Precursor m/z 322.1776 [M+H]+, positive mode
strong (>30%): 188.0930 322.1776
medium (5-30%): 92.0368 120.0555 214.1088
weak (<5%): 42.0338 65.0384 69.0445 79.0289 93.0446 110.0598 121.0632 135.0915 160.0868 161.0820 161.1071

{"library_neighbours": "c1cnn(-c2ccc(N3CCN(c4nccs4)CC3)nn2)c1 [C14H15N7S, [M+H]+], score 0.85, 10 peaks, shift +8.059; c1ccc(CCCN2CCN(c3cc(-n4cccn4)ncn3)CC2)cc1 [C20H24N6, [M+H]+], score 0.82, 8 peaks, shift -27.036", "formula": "C17H19N7", "precursor_ion": "C17H20N7+", "smiles": "c1ccc(CN2CCN(c3ccc(-n4cccn4)nn3)CC2)nc1", "instrument": "Orbitrap ID-X, MSn scans merged into one pseudo-MS2", "collision_energy": "stepped or merged NCE 20/30/40/60"}
